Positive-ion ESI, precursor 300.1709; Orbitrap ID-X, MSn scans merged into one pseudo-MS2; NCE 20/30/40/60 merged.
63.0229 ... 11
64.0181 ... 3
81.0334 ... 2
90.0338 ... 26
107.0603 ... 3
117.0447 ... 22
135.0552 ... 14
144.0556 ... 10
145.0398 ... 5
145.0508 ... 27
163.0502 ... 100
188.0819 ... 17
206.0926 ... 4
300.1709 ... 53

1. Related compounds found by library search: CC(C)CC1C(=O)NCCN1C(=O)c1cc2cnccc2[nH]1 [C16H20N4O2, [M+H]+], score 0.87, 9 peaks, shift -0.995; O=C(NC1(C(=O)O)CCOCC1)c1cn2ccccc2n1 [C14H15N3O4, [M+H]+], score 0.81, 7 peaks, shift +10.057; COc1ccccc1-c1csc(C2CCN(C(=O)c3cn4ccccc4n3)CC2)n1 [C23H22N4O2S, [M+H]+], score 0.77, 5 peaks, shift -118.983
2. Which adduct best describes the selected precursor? [M+H]+
3. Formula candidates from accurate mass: C8H23FN7O2P (+0.5 ppm), C17H21N3O2 (+0.8 ppm), C14H22FN3O3 (-3.0 ppm), C12H22ClN7 (+3.7 ppm); 11 CHNOPSFCl formulas within 5 ppm
4. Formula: C17H21N3O2
5. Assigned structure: O=C(c1cccc2[nH]cnc12)N1CCOCC2(CCCC2)C1
